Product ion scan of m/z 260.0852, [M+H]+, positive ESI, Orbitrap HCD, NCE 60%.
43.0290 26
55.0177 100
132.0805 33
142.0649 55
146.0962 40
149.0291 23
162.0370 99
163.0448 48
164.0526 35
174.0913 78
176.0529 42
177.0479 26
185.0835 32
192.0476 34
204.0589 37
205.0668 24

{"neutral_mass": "259.0779", "candidate_formulas": "C13H13N3OS (0.0 ppm), C12H15ClFNO2 (+1.5 ppm), C9H16ClF2NO3 (-2.9 ppm), C8H13F4N3S (+5.0 ppm); 11 CHNOPSFCl formulas within 5 ppm", "formula": "C13H13N3OS", "fragments": "204.0589 C10H10N3S+, 142.0649 C10H8N+, 55.0177 C3H3O+", "smiles": "CN1C(=O)CCc2cc(-c3csc(N)n3)ccc21"}
